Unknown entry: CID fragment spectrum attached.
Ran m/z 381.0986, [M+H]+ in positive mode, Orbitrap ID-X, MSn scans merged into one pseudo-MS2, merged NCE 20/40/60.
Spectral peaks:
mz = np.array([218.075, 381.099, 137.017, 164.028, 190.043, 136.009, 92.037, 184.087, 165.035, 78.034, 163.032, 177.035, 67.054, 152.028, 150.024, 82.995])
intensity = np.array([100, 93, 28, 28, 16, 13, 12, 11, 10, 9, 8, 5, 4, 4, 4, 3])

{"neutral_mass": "380.0919", "precursor_ion": "C17H16F3N4OS+", "fragments": "218.075 C11H12N3S+; 190.043 C9H8N3S+; 164.028 C7H6N3S+; 137.017 C6H5N2S+; 136.009 C6H4N2S+", "formula": "C17H15F3N4OS", "rdbe": "11", "groups": "pyridine; pyrrolidine; thiazole; trifluoromethyl", "smiles": "FC(F)(F)c1cccc(OCC2CCN(c3nc4cnccc4s3)C2)n1", "name": "2-[(1-{[1,3]thiazolo[4,5-c]pyridin-2-yl}pyrrolidin-3-yl)methoxy]-6-(trifluoromethyl)pyridine"}
